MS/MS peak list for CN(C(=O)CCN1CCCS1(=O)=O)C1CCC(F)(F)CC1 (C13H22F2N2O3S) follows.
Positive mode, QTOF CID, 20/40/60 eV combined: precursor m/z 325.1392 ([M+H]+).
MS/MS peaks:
134.0281	999
325.1397	734
150.1098	282
99.0613	113
130.1035	109
305.1324	108
204.1204	102
207.0805	73
